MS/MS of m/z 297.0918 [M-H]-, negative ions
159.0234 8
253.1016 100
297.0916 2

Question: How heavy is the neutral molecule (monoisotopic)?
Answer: 298.0987
Question: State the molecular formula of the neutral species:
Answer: C13H18N2O4S
Question: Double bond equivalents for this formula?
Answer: 6
Question: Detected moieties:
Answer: carboxylic acid, sulfonamide
Question: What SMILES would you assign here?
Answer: O=S(=O)(NCC1CC=CCC1)c1cc(C(=O)O)n(C)c1
Question: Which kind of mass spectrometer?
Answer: Bruker timsTOF Pro 2
Question: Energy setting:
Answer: 20 eV
Question: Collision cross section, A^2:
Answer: 248.8
